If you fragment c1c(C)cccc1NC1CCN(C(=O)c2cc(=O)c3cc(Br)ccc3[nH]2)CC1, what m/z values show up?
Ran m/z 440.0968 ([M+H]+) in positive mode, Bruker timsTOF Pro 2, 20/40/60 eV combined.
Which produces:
mz,intensity,formula
84.0811,12,C5H10N+
193.9611,7,C8H5BrN+
221.9558,100,C9H5BrNO+
249.9505,13,C10H5BrNO2+
278.9783,6,C11H8BrN2O2+
333.0239,30,C15H14BrN2O2+
339.0135,5,
357.0235,27,
440.0979,43,C22H23BrN3O2+
